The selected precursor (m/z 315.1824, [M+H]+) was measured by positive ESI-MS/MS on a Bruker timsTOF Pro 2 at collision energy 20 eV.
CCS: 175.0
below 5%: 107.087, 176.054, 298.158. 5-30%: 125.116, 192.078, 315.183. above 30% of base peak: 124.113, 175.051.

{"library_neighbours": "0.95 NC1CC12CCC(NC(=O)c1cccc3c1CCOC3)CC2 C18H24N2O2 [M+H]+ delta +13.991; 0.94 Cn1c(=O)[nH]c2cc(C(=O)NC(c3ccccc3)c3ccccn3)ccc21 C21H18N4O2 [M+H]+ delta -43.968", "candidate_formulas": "C10H22N10S (+0.5 ppm), C17H22N4O2 (+2.7 ppm), C16H27ClN2O2 (-3.1 ppm); 27 CHNOPSFCl formulas within 10 ppm", "formula": "C17H22N4O2", "fragments": "192.078 C9H10N3O2+, 175.051 C9H7N2O2+, 124.113 C8H14N+, 107.087 C8H11+", "smiles": "Cn1cc(-c2ccoc2C(=O)NC2CCC3(CC2)CC3N)cn1"}
